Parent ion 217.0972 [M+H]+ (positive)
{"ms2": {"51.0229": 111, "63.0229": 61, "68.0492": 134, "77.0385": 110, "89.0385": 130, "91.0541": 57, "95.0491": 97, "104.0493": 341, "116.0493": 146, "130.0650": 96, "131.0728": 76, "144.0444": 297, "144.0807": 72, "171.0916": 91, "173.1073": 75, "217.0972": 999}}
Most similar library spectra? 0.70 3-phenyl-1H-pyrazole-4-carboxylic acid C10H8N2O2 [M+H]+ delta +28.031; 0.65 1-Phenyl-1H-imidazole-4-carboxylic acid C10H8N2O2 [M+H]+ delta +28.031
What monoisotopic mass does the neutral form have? 216.0899
Which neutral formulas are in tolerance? C12H12N2O2 (+0.2 ppm), C7H15F3N2S (-4.1 ppm), C7H13ClN6 (+4.2 ppm); 4 CHNOPSFCl formulas within 5 ppm
Anyone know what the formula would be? C12H12N2O2
Major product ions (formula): 173.1073 C11H13N2+, 171.0916 C11H11N2+, 77.0385 C6H5+
Marker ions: 77.0385 = phenyl
Structure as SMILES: CCc1[nH]c(-c2ccccc2)nc1C(=O)O
Instrument: Orbitrap ID-X, MSn scans merged into one pseudo-MS2
CE: stepped or merged NCE 20/40/45/60
